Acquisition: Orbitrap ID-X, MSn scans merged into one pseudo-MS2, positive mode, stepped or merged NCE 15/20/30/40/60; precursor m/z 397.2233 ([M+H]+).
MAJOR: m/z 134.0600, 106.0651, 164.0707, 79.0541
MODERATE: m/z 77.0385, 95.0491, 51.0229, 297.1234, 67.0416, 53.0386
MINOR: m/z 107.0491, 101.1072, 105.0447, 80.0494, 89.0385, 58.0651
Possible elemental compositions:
C14H29F5N4O3 (+0.1 ppm), C22H28N4O3 (-0.3 ppm), C17H31F3N4OS (-2.6 ppm); 32 CHNOPSFCl formulas within 5 ppm
Molecular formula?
C22H28N4O3
Inferred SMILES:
CN1CCN(C(CNC(=O)Nc2ccc(C)cc2)c2ccc3c(c2)OCO3)CC1
